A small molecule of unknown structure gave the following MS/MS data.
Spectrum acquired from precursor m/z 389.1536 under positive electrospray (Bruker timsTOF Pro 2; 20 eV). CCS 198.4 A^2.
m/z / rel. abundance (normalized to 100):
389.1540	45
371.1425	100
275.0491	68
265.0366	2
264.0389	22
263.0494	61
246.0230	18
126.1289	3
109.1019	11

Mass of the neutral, [M+H]+ basis: 389.1536 - 1.0073 = 388.1463 Da
Accurate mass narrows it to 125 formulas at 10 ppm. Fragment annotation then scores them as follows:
C20H24N2O4S +1.7 ppm, 92%
C12H20N8O7 +2.1 ppm, 92%
C18H26F2N2OS2 +2.2 ppm, 92%
Equally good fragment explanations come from C20H24N2O4S and C12H20N8O7. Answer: C20H24N2O4S, with +1.7 ppm error and RDBE 10.
Proposed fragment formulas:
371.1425 C20H23N2O3S+, loss of water (H2O)
275.0491 C13H11N2O3S+, loss of C7H14O
246.0230 C12H8NO3S+, loss of C8H17NO
109.1019 C8H13+, loss of C12H12N2O4S
Fragments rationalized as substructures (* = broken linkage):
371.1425 *C1(CCC)CCN(C(=O)c2csc(-c3ccc4c(c3)OCCO4)n2)CC1
246.0230 *C(=O)c1csc(-c2ccc3c(c2)OCCO3)n1
In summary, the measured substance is CCCC1(O)CCN(C(=O)c2csc(-c3ccc4c(c3)OCCO4)n2)CC1, of composition C20H24N2O4S.
